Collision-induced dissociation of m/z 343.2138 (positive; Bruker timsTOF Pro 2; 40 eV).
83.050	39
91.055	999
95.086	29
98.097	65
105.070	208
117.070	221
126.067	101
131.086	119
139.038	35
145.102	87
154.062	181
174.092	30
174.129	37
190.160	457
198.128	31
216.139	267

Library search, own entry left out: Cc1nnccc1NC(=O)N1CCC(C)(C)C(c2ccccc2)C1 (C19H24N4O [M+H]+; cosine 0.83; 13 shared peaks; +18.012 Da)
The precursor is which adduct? [M+H]+
Mass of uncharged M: 342.2056
Suggest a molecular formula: C19H26N4O2
Give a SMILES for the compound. COc1nn(C)cc1NC(=O)N1CCC(C)(C)C(c2ccccc2)C1
